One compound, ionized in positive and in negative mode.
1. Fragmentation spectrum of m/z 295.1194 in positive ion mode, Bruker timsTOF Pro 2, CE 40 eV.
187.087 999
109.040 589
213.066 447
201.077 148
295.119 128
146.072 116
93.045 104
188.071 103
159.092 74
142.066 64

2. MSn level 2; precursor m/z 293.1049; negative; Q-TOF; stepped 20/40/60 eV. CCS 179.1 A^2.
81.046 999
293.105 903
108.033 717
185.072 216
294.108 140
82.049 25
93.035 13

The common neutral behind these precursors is 294.1121 from 295.1194 as [M+H]+; 294.1122 from 293.1049 as [M-H]-.
FORMULA	C16H14N4O2
FRAGMENTS	from the [M-H]- precursor, 185.072 C11H9N2O-; 108.033 C5H4N2O-; 81.046 C4H5N2-
NAME	5-methyl-N-(6-phenoxypyridin-3-yl)-1H-pyrazole-4-carboxamide
SMILES	Cc1[nH]ncc1C(=O)Nc1ccc(Oc2ccccc2)nc1
